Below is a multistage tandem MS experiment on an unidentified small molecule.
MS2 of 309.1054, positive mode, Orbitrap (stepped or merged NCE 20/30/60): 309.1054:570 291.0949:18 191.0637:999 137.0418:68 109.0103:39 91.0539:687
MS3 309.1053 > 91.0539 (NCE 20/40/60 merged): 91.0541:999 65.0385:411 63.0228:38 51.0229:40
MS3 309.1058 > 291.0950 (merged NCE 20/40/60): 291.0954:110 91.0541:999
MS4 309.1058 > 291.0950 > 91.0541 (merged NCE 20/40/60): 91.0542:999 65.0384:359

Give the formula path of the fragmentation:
C18H17N2OS+ -(C11H10N2OS)-> C7H7+
C18H17N2OS+ -(H2O)-> C18H15N2S+ -(C11H8N2S)-> C7H7+
Adduct: [M+H]+
Formula: C18H16N2OS
Smiles: O=C(Cc1ccccc1)Nc1ncc(Cc2ccccc2)s1
Name: N-(5-benzyl-1,3-thiazol-2-yl)-2-phenylacetamide
